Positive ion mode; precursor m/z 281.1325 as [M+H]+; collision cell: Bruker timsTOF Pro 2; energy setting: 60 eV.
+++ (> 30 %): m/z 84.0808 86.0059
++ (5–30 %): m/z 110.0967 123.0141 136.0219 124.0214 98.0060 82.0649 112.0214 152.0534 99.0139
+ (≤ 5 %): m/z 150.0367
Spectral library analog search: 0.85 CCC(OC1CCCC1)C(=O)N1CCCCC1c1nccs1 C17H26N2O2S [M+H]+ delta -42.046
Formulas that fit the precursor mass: C22H16 (+0.1 ppm), C14H20N2O2S (+2.4 ppm), C11H18F2N2O4 (+6.3 ppm), C16H21ClO2 (+7.9 ppm), C7H17FN8OS (+7.9 ppm); 23 CHNOPSFCl formulas within 10 ppm
Molecular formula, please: C14H20N2O2S
Which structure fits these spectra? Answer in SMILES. C1CCC(c2nccs2)N(C(=O)C(C)OCC=C)C1
What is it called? 2-(prop-2-en-1-yloxy)-1-[2-(1,3-thiazol-2-yl)piperidin-1-yl]propan-1-one
